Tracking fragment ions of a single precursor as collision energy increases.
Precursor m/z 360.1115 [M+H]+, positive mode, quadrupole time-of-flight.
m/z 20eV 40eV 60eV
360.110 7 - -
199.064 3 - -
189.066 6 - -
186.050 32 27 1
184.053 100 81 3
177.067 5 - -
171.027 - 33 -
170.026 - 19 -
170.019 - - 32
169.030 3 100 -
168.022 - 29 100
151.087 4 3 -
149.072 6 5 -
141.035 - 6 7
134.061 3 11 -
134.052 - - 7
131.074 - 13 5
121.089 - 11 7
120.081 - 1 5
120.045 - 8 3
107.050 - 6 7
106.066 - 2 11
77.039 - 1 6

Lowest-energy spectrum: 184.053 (C9H11ClNO+) on top. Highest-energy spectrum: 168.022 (C8H7ClNO+) on top.
FRAGMENTS: 184.053 C9H11ClNO+, 170.026 C10H4NO2+, 168.022 C8H7ClNO+, 134.061 C8H8NO+, 131.074 C9H9N+, 121.089 C8H11N+, 106.066 C7H8N+
FORMULA: C18H18ClN3O3
SMILES: COc1cc(Cl)c(C)cc1NCc1nc(-c2ccccc2OC)no1
NAME: 4-chloro-2-methoxy-N-{[3-(2-methoxyphenyl)-1,2,4-oxadiazol-5-yl]methyl}-5-methylaniline
